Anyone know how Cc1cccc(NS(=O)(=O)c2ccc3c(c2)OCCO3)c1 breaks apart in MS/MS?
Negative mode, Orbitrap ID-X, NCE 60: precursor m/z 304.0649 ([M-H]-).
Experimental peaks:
95.0132 282
105.0577 97
106.0657 186
133.0513 88
156.0810 713
184.0758 883
185.0600 70
212.0708 999
